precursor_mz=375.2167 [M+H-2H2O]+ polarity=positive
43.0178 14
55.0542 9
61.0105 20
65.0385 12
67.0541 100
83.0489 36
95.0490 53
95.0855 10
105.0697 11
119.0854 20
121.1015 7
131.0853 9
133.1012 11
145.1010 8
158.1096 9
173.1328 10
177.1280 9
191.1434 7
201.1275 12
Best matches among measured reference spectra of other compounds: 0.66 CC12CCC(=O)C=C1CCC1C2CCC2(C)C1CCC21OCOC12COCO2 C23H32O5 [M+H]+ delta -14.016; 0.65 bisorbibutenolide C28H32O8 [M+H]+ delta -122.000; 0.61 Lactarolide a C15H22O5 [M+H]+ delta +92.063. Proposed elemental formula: C22H34O7. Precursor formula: C22H31O5+. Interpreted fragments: 119.0854 C9H11+, 95.0490 C6H7O+, 83.0489 C5H7O+, 67.0541 C5H7+, 43.0178 C2H3O+. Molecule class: Lipids and lipid-like molecules > Prenol lipids > Triterpenoids. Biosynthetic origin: Terpenoids > Diterpenoids > Labdane diterpenoids. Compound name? forskolin. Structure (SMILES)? C=CC1(C)CC(=O)C2(O)C(C)(O1)C(OC(C)=O)C(O)C1C(C)(C)CCC(O)C12C. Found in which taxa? Plectranthus barbatus. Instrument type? Orbitrap ID-X. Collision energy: 60% (normalized).
